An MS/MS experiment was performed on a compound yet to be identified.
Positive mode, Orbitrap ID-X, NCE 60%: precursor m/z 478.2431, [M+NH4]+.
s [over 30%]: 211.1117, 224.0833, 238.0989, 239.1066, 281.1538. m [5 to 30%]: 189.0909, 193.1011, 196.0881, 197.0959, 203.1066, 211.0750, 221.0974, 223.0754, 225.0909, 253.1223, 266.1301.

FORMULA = C25H32O8
GROUPS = ester; ketone; phenol; methoxy; benzene ring
SMILES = COC(=O)C1(C)CCC(OC(C)=O)C2(C)c3c(O)cc(C(C)C)cc3C(=O)C(OC(C)=O)C12
